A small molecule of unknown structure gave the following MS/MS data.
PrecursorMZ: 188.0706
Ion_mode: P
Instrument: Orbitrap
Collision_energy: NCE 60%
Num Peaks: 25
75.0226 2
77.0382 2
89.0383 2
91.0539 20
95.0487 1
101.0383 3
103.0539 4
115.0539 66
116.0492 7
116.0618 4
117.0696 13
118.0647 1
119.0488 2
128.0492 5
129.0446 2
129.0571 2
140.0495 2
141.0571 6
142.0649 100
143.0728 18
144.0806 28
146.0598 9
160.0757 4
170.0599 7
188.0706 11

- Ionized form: [M+H]+
- Enter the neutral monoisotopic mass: 187.0633
- Looking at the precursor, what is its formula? C11H10NO2+
- Annotate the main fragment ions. 170.0599 C11H8NO+; 146.0598 C9H8NO+; 144.0806 C10H10N+; 143.0728 C10H9N+; 142.0649 C10H8N+
- Peak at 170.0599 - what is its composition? C11H8NO+
- What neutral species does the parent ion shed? H2O (water) to 170.0599; CO2 (carbon dioxide) to 144.0806; CH2O2 (formic acid (or H2O + CO)) to 142.0649
- Give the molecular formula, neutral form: C11H9NO2
- In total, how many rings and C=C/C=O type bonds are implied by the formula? 8
- Can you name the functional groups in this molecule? carboxylic acid, benzene ring, pyridine
- Translate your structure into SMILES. Cc1cc2cccc(C(=O)O)c2cn1
